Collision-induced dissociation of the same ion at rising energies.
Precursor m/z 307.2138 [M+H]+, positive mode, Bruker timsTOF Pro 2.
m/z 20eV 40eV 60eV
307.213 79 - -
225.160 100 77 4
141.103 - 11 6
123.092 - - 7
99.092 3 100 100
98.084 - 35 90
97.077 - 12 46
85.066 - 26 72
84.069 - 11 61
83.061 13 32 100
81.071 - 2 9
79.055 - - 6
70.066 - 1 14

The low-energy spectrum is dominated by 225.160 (C12H21N2O2+), the high-energy spectrum by 83.061 (C4H7N2+).
Formula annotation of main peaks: 225.160 C12H21N2O2+, 141.103 C7H13N2O+, 99.092 C5H11N2+, 98.084 C5H10N2+, 97.077 C5H9N2+, 85.066 C5H9O+, 84.069 C4H8N2+, 83.061 C4H7N2+. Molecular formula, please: C16H26N4O2. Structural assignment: CN1CCN(C(=O)CC2CCCCO2)CC1c1nccn1C.
